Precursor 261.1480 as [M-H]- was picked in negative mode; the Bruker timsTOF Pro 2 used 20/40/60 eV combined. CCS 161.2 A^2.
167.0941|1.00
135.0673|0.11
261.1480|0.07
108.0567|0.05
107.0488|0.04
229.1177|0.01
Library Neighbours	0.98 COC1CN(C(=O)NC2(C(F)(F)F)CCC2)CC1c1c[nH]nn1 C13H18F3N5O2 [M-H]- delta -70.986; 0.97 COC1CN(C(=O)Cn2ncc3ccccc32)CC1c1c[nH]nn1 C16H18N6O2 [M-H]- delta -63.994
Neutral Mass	262.1542
Candidate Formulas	C10H23N4O2P (-2.2 ppm), C12H18N6O (+4.1 ppm), C9H22N6OS (-8.8 ppm); 12 CHNOPSFCl formulas within 10 ppm
Formula	C12H18N6O
Fragments	167.0941 C7H11N4O-, 135.0673 C6H7N4-, 108.0567 C5H6N3-
Name	4-[(3S,4S)-4-methoxy-1-[(4-methyl-1H-pyrazol-3-yl)methyl]pyrrolidin-3-yl]-1H-1,2,3-triazole
Smiles	COC1CN(Cc2n[nH]cc2C)CC1c1c[nH]nn1
